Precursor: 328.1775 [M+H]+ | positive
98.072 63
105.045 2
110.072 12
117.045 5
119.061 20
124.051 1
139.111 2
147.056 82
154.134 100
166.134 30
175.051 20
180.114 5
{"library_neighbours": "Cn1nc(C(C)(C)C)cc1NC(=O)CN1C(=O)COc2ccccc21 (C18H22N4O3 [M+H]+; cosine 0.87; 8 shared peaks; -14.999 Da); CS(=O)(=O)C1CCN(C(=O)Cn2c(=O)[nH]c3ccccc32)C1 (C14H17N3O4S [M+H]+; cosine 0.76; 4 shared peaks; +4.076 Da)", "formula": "C17H21N5O2", "fragments": "180.114 C9H14N3O+; 175.051 C9H7N2O2+; 166.134 C9H16N3+; 154.134 C8H16N3+; 147.056 C8H7N2O+; 119.061 C7H7N2+; 110.072 C5H8N3+; 98.072 C4H8N3+", "smiles": "Cc1ccn(CC(=O)Nc2cc(C(C)(C)C)nn2C)c(=O)c1C#N", "instrument": "Bruker timsTOF Pro 2", "collision_energy": "40 eV", "ccs": "186.8"}
